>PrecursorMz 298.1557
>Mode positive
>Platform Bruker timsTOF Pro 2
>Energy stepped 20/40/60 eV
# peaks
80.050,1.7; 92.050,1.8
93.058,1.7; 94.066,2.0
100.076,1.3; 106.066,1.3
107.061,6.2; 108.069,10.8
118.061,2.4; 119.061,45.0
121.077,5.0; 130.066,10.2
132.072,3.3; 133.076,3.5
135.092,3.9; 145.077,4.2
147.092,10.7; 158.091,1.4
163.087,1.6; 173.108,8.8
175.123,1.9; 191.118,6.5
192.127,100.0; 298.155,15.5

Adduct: [M+H]+
Precursor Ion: C17H20N3O2+
Formula: C17H19N3O2
Rdbe: 10
Groups: alcohol, aniline nitrogen, nitrile, benzene ring, piperidine, furan
Smiles: N#Cc1ccc(CNc2ccccc2N2CCC(O)CC2)o1
